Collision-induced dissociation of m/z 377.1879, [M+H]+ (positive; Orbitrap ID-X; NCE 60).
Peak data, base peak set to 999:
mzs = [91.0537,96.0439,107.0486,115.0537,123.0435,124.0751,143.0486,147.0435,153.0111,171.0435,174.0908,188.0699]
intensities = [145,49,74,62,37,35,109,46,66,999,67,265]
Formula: C20H28N2O3S
Groups: ester; benzene ring
Name: pentyl 6-methyl-4-[2-(propyloxy)phenyl]-2-thioxo-1,2,3,4-tetrahydropyrimidine-5-carboxylate
Smiles: N1C(=S)NC(C)=C(C(=O)OCCCCC)C1c1ccccc1OCCC
